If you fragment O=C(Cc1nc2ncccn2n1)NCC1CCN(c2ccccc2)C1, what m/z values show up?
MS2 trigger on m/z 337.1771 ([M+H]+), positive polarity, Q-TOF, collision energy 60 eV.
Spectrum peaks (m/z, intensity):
m/z 106.040 (100)
m/z 133.051 (56)
m/z 161.046 (43)
m/z 79.029 (40)
m/z 160.112 (17)
m/z 104.050 (14)
m/z 106.065 (13)
m/z 158.097 (12)
m/z 77.039 (10)
m/z 132.081 (10)
m/z 135.067 (8)
m/z 108.056 (6)
Ion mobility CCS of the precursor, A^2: 173.3
